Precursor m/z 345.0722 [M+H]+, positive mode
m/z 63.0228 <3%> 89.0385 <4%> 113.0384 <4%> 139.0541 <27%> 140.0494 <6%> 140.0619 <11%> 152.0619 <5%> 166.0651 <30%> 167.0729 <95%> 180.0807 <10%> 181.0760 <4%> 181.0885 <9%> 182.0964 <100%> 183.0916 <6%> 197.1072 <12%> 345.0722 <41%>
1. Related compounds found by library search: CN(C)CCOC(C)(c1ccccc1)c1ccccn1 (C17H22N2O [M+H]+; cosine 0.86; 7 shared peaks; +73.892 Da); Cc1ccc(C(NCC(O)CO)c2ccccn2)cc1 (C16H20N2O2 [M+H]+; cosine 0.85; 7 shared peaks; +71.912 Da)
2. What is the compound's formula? C17H16N2O2S2
3. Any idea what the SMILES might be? c1ccc(-c2ncccc2CNS(=O)(=O)c2cccs2)cc1C
4. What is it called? N-{[2-(3-METHYLPHENYL)PYRIDIN-3-YL]METHYL}THIOPHENE-2-SULFONAMIDE
5. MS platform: Orbitrap ID-X, MSn scans merged into one pseudo-MS2
6. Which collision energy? stepped or merged NCE 20/40/45/60
